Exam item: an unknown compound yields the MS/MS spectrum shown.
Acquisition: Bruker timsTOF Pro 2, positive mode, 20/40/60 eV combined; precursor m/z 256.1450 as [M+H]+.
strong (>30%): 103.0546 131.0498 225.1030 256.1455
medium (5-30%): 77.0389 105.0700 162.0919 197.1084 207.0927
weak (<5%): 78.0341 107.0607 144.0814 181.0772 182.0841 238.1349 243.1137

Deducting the [M+H]+ adduct from the precursor gives 256.1450 - 1.0073 = 255.1377 Da.
Got 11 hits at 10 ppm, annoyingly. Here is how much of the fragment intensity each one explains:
C7H19ClFN7 +1.1 ppm, 80%
C15H17N3O +2.2 ppm, 96%
C7H21N5O3S +4.8 ppm, 43%
C8H14FN9 +8.2 ppm, 33%
Note: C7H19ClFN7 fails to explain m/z 238.1349, but C15H17N3O accounts for it as C15H16N3+.
Since C15H17N3O explains more fragment intensity than any rival, it was chosen (+2.2 ppm, RDBE 9).
Breaking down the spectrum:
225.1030 C14H13N2O+, loss of methylamine (CH5N)
207.0927 C14H11N2+, loss of CH7NO
197.1084 C13H13N2+, loss of C2H5NO
162.0919 C10H12NO+, loss of C5H6N2
144.0814 C10H10N+, loss of C5H8N2O
131.0498 C9H7O+, loss of C6H11N3
105.0700 C8H9+, loss of C7H9N3O
103.0546 C8H7+, loss of C7H11N3O
77.0389 C6H5+, loss of C9H13N3O; phenyl
Suggested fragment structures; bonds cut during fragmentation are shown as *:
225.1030 *C(=O)c1cccc(CCNc2ccccn2)c1
197.1084 *c1cccc(CCNc2ccccn2)c1
162.0919 *CCc1cccc(C(=O)NC)c1
131.0498 *CCc1cccc(C(*)=O)c1
Hence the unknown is CNC(=O)c1cccc(CCNc2ccccn2)c1, corresponding to C15H17N3O.
